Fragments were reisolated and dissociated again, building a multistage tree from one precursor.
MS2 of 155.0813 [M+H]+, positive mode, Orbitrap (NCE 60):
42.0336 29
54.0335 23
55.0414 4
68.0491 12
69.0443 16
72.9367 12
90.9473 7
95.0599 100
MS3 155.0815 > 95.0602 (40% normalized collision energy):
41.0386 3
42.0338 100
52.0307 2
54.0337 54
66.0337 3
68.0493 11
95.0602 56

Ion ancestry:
C7H11N2O2+ -(C2H4O2)-> C5H7N2+
Formula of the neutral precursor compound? C7H10N2O2. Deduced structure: C(=O)(O)CCc1cnn(C)c1.
